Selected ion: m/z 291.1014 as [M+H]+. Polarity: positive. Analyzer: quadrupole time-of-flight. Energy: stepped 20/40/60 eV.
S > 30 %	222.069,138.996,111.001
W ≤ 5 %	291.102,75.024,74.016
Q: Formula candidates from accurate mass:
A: C14H15ClN4O (+2.4 ppm), C7H12ClFN10 (+7.7 ppm), C17H13F3O (+7.8 ppm), C7H11F5N6O (+9.2 ppm); 48 CHNOPSFCl formulas within 10 ppm
Q: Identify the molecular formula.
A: C14H15ClN4O
Q: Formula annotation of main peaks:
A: 222.069 C12H13ClNO+, 138.996 C7H4ClO+, 111.001 C6H4Cl+
Q: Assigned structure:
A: O=C(c1ccccc1Cl)N1CCCC(n2ccnn2)C1
Q: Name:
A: 1-(2-chlorobenzoyl)-3-(1H-1,2,3-triazol-1-yl)piperidine
